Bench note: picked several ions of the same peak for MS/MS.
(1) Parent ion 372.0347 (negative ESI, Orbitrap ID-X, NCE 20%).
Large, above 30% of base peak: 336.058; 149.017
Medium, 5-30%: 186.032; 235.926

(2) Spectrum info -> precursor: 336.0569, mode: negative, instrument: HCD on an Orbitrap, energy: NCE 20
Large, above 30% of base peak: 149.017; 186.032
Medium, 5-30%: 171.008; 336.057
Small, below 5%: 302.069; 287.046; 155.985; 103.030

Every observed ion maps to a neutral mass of 337.0653 from 372.0347 as [M+Cl]-, 337.0642 from 336.0569 as [M-H]-.
Formula: C15H16ClN3O2S
Fragments: from the [M-H]- precursor, 186.032 C8H9ClNO2-
Smiles: COc1cc(Cl)c(OC)cc1NC(=S)NCc1cccnc1
